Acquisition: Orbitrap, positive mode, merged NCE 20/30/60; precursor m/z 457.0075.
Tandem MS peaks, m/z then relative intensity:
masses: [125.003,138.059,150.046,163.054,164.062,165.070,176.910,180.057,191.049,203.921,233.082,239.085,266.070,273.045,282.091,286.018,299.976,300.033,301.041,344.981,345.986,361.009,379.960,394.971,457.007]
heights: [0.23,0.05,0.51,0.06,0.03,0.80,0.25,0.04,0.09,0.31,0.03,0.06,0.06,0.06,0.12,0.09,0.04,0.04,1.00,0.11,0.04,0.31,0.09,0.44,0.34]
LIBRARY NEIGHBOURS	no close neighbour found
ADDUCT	[M+H]+
NEUTRAL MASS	456.0000
FORMULA	C17H15BrClFN4O3
FRAGMENTS	394.971 C15H10BrClFN4O+; 361.009 C15H11BrFN4O+; 203.921 C6H4BrClN+
CLASS	Benzimidazoles
GROUPS	amide; alcohol; aniline nitrogen; benzene ring; imidazole; aryl fluoride; aryl chloride
SMILES	Cn1cnc2c(F)c(Nc3ccc(Br)cc3Cl)c(C(=O)NOCCO)cc21
NAME	Selumetinib
